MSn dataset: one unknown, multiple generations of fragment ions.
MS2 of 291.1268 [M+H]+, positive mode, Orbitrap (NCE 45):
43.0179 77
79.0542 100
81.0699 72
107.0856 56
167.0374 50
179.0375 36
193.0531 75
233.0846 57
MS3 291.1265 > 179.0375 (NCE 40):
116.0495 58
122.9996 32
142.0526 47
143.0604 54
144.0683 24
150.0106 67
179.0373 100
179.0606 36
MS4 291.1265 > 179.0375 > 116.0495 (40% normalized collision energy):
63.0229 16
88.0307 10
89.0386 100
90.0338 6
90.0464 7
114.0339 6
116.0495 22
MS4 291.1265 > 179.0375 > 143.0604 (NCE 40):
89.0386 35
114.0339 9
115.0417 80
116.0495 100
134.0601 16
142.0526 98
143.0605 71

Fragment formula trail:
C16H20ClN2O+ -(C7H12O)-> C9H8ClN2+ -(CH2ClN)-> C8H6N+
C16H20ClN2O+ -(C7H12O)-> C9H8ClN2+ -(ClH)-> C9H7N2+
Q: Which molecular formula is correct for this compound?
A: C16H19ClN2O
Q: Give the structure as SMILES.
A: Cc1c(N2C3CCC2CC(C)(O)C3)ccc(C#N)c1Cl
